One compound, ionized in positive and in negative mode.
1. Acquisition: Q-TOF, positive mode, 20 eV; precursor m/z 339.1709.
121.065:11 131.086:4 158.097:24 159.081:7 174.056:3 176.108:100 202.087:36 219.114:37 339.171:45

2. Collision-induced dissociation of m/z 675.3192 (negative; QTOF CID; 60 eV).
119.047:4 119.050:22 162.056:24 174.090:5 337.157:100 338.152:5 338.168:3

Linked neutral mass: 338.1636 from 339.1709 as [M+H]+; 338.1632 from 675.3192 as [2M-H]-
Identify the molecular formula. C20H22N2O3. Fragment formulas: from the [M+H]+ precursor, 219.114 C12H15N2O2+, 202.087 C12H12NO2+, 176.108 C11H14NO+, 158.097 C11H12N+, 121.065 C8H9O+. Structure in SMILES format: CC(NC(=O)N1CCC2(C1)OCc1ccccc12)c1cccc(O)c1.
